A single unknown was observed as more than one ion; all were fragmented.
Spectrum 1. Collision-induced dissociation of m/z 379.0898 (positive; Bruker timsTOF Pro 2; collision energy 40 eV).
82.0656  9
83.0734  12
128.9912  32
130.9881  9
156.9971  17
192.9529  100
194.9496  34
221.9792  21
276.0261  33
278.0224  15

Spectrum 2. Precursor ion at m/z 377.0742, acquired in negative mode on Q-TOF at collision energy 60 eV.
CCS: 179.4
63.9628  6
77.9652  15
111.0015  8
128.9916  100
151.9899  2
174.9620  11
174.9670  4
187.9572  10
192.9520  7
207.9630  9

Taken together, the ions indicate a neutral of 378.0825 from 379.0898 as [M+H]+; 378.0815 from 377.0742 as [M-H]-.
Neutral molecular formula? C15H20ClFN2O4S. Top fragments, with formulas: from the [M+H]+ precursor, 276.0261 C11H12ClFNO2S+, 221.9792 C7H6ClFNO2S+, 192.9529 C6H3ClFO2S+, 83.0734 C5H9N+, 82.0656 C5H8N+. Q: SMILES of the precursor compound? O=S(=O)(c1cccc(Cl)c1F)N1CCC(N(CC)CC(=O)O)CC1.
